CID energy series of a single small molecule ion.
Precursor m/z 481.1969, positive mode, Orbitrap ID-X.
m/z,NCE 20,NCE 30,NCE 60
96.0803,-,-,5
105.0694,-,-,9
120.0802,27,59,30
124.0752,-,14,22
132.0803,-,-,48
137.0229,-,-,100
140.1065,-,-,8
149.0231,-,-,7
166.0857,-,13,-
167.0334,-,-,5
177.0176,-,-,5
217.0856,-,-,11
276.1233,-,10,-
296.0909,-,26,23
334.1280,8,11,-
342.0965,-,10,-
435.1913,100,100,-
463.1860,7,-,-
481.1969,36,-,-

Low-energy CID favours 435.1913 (C25H27N2O5+), whereas high-energy CID favours 137.0229 (C7H5O3+).
{"adduct": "[M+H]+", "fragments": "435.1913 C25H27N2O5+, 334.1280 C17H20NO6+, 296.0909 C17H14NO4+, 217.0856 C13H13O3+, 166.0857 C9H12NO2+, 137.0229 C7H5O3+, 132.0803 C9H10N+, 124.0752 C7H10NO+", "formula": "C26H28N2O7", "smiles": "CC(=O)N1CCC2(CC1)CC(=O)c1ccc(OCC(=O)NC(Cc3ccccc3)C(=O)O)cc1O2"}
